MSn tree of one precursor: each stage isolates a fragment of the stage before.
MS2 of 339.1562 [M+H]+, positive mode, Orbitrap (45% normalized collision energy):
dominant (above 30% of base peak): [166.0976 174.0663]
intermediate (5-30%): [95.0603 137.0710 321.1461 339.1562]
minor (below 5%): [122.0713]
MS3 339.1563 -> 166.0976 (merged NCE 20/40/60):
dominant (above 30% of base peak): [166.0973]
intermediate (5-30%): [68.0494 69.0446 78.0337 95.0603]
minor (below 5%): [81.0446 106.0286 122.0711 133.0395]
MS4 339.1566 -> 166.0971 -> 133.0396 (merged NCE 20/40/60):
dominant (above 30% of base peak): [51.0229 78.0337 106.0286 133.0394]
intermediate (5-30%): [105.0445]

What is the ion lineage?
C17H19N6O2+ -(C9H7N3O)-> C8H12N3O+ -(CH7N)-> C7H5N2O+
- What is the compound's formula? C17H18N6O2
- Enter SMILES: Cc1nc2ccc(NC(=O)c3cc(N4CCOCC4)ncn3)cc2[nH]1
